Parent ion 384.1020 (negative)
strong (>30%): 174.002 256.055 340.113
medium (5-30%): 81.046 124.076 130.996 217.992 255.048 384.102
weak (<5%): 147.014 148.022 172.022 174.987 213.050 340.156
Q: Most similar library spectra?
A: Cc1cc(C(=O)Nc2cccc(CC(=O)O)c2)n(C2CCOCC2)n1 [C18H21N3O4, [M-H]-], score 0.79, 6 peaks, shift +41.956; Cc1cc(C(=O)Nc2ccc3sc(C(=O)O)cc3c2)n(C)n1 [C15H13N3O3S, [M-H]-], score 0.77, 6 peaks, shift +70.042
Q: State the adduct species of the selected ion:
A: [M-H]-
Q: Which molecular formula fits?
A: C19H19N3O4S
Q: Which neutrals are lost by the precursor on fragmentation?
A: CO2 (carbon dioxide) to 340.113
Q: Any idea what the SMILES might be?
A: Cc1cc(C(=O)Nc2ccc3sc(C(=O)O)cc3c2)n(C2CCOCC2)n1
Q: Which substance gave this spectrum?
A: 5-[3-methyl-1-(oxan-4-yl)-1H-pyrazole-5-amido]-1-benzothiophene-2-carboxylic acid
Q: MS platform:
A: Bruker timsTOF Pro 2
Q: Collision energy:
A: 40 eV
Q: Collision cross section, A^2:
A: 199.5
